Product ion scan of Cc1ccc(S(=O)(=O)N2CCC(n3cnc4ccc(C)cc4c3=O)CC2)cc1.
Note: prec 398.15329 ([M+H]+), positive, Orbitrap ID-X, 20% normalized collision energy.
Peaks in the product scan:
(155.01636 0.053) (161.07097 0.512) (184.04280 0.346) (236.07423 0.112) (238.08995 0.522) (315.08023 0.052) (398.15344 1.000)
